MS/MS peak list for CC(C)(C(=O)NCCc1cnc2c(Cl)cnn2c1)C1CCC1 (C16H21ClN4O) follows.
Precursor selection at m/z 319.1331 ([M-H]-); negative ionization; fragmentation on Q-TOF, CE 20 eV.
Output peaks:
166.0175 1.000 (C7H5ClN3-), 319.1335 0.709 (C16H20ClN4O-), 140.1077 0.239 (C8H14NO-), 178.0172 0.116 (C8H5ClN3-)
Ion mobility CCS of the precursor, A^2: 178.1
